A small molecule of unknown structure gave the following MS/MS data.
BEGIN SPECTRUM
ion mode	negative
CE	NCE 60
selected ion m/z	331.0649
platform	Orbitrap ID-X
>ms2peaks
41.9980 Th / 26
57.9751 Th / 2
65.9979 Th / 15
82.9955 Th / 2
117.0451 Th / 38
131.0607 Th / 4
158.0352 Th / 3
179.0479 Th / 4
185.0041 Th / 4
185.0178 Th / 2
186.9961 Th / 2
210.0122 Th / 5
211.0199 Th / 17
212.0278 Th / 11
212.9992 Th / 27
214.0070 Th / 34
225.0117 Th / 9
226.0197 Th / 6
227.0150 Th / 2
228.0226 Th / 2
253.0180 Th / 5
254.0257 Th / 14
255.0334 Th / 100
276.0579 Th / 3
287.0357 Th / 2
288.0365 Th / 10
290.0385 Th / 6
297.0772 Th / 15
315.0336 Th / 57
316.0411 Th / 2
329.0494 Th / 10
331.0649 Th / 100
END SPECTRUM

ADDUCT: [M-H]-
FORMULA: C18H12N4OS
SMILES: c1ccccc1-n1nc(C)c2c(-c3cccs3)c(C#N)c(=O)[nH]c21
